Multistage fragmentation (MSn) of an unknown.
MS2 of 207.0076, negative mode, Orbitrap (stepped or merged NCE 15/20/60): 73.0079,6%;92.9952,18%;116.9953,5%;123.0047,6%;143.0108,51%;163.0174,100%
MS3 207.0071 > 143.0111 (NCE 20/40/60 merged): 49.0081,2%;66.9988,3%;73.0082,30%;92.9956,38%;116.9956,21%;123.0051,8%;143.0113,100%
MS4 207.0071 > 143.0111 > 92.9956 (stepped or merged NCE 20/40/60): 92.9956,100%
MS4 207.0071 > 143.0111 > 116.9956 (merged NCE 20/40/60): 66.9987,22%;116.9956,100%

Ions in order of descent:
C8H3F4O2- -(CHFO2)-> C7H2F3- -(C4H2)-> C3F3-
C8H3F4O2- -(CHFO2)-> C7H2F3- -(C2H2)-> C5F3-
{"adduct": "[M-H]-", "formula": "C8H4F4O2", "smiles": "O=C(O)c1c(F)cccc1C(F)(F)F"}
